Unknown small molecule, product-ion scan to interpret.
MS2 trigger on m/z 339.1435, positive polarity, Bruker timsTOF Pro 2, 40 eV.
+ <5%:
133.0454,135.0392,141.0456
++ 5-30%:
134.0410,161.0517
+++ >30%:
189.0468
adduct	[M+H]+
formula	C16H17F3N4O
smiles	O=C(c1ccc(-n2cccn2)c(F)c1)N1CCN(CC(F)F)CC1
name	1-(2,2-difluoroethyl)-4-[3-fluoro-4-(1H-pyrazol-1-yl)benzoyl]piperazine
